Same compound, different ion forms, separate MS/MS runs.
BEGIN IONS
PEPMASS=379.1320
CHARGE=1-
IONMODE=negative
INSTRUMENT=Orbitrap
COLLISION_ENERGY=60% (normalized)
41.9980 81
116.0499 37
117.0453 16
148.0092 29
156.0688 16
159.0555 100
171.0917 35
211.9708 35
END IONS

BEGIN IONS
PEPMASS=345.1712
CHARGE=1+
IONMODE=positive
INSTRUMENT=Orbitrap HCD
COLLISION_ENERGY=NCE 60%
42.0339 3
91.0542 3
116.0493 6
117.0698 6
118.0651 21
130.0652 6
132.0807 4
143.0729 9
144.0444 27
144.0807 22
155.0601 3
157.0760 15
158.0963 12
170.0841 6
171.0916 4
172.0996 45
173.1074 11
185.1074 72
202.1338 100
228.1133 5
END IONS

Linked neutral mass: 344.1626 from 379.1320 as [M+Cl]-, 344.1639 from 345.1712 as [M+H]+
Determine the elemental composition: C21H20N4O. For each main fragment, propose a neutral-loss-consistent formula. from the [M+Cl]- precursor, 171.0917 C11H11N2-, 159.0555 C9H7N2O-, 156.0688 C10H8N2-, 116.0499 C8H6N-, 41.9980 CNO-. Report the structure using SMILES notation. Cn1nccc1-c1ccc(CCNC(=O)c2cc3ccccc3[nH]2)cc1.
